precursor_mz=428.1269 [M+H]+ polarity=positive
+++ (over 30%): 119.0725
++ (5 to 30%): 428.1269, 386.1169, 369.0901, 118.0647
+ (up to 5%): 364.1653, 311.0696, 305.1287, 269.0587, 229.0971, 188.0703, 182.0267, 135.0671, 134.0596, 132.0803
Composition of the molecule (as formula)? C21H21N3O5S
Structural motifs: amide, methoxy, aniline nitrogen, sulfonamide, benzene ring
Putative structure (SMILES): c1ccc2c(c1)N(S(=O)(=O)c1cc(-c3c(C)noc3NC(C)=O)ccc1OC)CC2
What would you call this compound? N-{4-[3-(2,3-DIHYDRO-1H-INDOLE-1-SULFONYL)-4-METHOXYPHENYL]-3-METHYL-1,2-OXAZOL-5-YL}ACETAMIDE
Instrument: Orbitrap ID-X
CE: NCE 15%
